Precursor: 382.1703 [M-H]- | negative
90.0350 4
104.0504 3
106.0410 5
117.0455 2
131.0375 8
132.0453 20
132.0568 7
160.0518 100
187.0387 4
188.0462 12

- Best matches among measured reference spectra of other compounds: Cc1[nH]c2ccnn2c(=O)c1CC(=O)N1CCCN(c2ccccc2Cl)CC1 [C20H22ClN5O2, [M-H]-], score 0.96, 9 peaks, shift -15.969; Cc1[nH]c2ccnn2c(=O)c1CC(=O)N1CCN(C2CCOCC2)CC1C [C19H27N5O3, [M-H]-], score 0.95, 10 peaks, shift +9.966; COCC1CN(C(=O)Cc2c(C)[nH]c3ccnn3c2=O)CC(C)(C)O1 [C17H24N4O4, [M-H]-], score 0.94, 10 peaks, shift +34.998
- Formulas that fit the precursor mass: C15H28F2N3O4P (-2.5 ppm), C22H26ClN3O (+3.0 ppm), C20H22FN5O2 (+4.8 ppm), C19H26FNO6 (+8.2 ppm), C17H29N5OS2 (-9.9 ppm); 62 CHNOPSFCl formulas within 10 ppm
- Which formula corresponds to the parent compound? C20H22FN5O2
- Can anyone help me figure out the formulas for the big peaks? 188.0462 C9H6N3O2-; 160.0518 C8H6N3O-; 132.0568 C7H6N3-
- Enter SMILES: Cc1[nH]c2ccnn2c(=O)c1CC(=O)N1CCN(c2ccccc2F)CC1C
- Identified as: 6-{2-[4-(2-fluorophenyl)-2-methylpiperazin-1-yl]-2-oxoethyl}-5-methyl-4H,7H-pyrazolo[1,5-a]pyrimidin-7-one
- Instrument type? Bruker timsTOF Pro 2
- Energy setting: 60 eV
- CCS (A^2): 188.7
